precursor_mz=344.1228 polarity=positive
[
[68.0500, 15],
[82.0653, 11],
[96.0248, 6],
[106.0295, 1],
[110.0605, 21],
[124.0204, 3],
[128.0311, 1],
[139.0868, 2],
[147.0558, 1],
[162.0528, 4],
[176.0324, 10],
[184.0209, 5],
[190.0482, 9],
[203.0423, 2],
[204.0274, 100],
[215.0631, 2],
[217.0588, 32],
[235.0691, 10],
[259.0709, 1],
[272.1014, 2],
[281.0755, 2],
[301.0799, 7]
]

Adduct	[M+H]+
Formula	C15H16F3N3O3
Fragments	235.0691 C9H10F3N2O2+, 217.0588 C9H8F3N2O+, 204.0274 C8H5F3NO2+, 184.0209 C8H4F2NO2+, 176.0324 C7H5F3NO+, 110.0605 C6H8NO+, 82.0653 C5H8N+, 68.0500 C4H6N+
Smiles	Cc1noc(C)c1CN(C)C(=O)c1cccnc1OCC(F)(F)F
Instrument	Bruker timsTOF Pro 2
Collision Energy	40 eV
Ccs	168.1
